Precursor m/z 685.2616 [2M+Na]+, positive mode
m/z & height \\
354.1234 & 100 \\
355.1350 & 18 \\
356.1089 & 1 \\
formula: C17H21N3O2S
instrument: Bruker timsTOF Pro 2
collision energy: 40 eV
ccs: 277.3
